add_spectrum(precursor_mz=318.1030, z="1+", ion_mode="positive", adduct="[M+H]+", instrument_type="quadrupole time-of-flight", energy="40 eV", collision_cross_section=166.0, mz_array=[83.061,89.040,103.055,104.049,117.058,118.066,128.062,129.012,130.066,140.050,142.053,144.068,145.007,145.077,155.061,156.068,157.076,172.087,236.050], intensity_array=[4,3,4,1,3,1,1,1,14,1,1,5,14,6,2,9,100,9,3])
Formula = C14H15N5O2S
Smiles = Cc1[nH]ncc1S(=O)(=O)NCc1cccc(-n2cccn2)c1
